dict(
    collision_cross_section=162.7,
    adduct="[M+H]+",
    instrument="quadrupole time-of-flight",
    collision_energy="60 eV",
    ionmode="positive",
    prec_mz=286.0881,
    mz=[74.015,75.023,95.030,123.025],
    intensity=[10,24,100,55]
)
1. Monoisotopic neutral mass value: 285.0801
2. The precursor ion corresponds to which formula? C16H13FNO3+
3. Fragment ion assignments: 123.025 C7H4FO+; 95.030 C6H4F+; 75.023 C6H3+
4. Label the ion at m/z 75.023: C6H3+
5. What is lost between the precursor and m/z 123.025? C9H9NO2
6. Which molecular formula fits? C16H12FNO3
7. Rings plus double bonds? 11
8. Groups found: carboxylic acid, amide, benzene ring, aryl fluoride
9. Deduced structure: O=C(O)c1ccc2c(c1)CCN2C(=O)c1ccccc1F
10. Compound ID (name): 1-(2-fluorobenzoyl)-2,3-dihydro-1H-indole-5-carboxylic acid
